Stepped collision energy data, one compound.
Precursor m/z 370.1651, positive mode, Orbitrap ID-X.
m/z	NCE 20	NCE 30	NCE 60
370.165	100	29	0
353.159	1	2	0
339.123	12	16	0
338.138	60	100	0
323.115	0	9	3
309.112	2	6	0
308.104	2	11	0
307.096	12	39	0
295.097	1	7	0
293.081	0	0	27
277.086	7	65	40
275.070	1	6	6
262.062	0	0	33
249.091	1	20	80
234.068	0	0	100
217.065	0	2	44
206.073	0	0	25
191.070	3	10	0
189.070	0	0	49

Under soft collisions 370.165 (C21H24NO5+) leads; under hard collisions 234.068 (C16H10O2+) leads.
Which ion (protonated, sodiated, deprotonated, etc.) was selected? [M+H]+
MS2 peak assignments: 339.123 C20H19O5+; 338.138 C20H20NO4+; 308.104 C19H16O4+; 307.096 C19H15O4+; 293.081 C18H13O4+; 277.086 C18H13O3+; 262.062 C17H10O3+; 249.091 C17H13O2+
Provide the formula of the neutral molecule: C21H23NO5
Which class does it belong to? Benzazepines
What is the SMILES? COc1cc2c(cc1O)C1(OC)Cc3ccc4c(c3C1N(C)CC2)OCO4
